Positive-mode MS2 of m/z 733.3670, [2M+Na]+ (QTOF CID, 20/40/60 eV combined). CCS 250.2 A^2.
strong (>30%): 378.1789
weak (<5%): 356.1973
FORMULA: C20H25N3O3
FRAGMENTS: 378.1789 C20H25N3NaO3+
